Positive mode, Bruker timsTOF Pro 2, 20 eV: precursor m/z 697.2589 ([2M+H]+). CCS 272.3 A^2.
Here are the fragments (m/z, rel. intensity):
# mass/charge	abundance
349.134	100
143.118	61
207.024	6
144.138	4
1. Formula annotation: C16H20N4O3S
2. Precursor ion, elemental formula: C32H41N8O6S2+
3. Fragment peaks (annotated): 143.118 C7H15N2O+
4. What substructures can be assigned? amide; methoxy; urea; benzene ring; piperidine; thiazole
5. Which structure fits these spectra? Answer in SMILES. COc1ccc2nc(NC(=O)NC3CCN(C(C)=O)CC3)sc2c1
